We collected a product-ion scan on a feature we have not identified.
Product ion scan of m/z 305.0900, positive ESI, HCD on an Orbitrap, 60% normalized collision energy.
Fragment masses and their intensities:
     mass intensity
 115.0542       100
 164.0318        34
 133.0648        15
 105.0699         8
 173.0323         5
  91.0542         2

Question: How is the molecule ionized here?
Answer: [M+H]+
Question: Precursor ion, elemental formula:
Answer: C16H12F3N2O+
Question: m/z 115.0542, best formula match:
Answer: C9H7+
Question: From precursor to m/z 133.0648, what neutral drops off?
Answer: C7H3F3N2
Question: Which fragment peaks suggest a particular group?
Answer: 91.0542 = benzyl/tropylium
Question: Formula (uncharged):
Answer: C16H11F3N2O
Question: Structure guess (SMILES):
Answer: FC(F)(F)c1ccc(C2=NC3c4ccccc4CC3O2)nc1
